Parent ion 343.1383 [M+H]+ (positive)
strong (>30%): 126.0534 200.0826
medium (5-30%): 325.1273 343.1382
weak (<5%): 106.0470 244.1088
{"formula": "C15H17F3N4O2", "fragments": "325.1273 C15H16F3N4O+; 126.0534 C4H7F3N+; 106.0470 C4H6F2N+", "rdbe": "8", "smiles": "Cc1cc(C)cc(-n2ncc(C(=O)N(CCO)CC(F)(F)F)n2)c1", "instrument": "Bruker timsTOF Pro 2", "collision_energy": "20 eV", "ccs": "177.6"}
